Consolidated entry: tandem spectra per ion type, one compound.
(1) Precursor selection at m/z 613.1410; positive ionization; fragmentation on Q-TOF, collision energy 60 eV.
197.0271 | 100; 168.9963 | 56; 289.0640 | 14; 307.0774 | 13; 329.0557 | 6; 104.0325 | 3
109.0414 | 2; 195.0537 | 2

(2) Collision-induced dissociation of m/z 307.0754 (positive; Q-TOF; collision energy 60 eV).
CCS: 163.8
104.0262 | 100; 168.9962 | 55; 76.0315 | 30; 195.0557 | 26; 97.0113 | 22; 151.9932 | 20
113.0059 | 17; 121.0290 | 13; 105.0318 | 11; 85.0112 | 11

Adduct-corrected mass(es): 306.0669 from 613.1410 as [2M+H]+, 306.0681 from 307.0754 as [M+H]+.
formula	C14H14N2O4S
fragments	from the [2M+H]+ precursor, 289.0640 C14H13N2O3S+, 197.0271 C9H9O3S+, 168.9963 C7H5O3S+
name	2-(ethanesulfonyl)-N-(4-hydroxypyridin-3-yl)benzamide
smiles	CCS(=O)(=O)c1ccccc1C(=O)Nc1cnccc1O
